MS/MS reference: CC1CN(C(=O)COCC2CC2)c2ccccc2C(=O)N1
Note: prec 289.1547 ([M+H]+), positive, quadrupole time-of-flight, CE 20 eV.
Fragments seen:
mz[100.0408]=2 = C4H6NO2+, mz[118.0656]=5 = C8H8N+, mz[122.0594]=4 = C7H8NO+, mz[132.0813]=4 = C9H10N+, mz[158.0617]=2 = C10H8NO+, mz[159.0918]=9 = C10H11N2+, mz[160.0765]=13 = C10H10NO+, mz[177.1026]=85 = C10H13N2O+, mz[189.1030]=18 = C11H13N2O+, mz[199.0854]=3 = C12H11N2O+, mz[217.0973]=100 = C12H13N2O2+, mz[218.0800]=2 = C12H12NO3+, mz[218.0880]=3, mz[235.1082]=48 = C12H15N2O3+, mz[247.1078]=5 = C13H15N2O3+, mz[289.1547]=19 = C16H21N2O3+
Collision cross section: 163.8
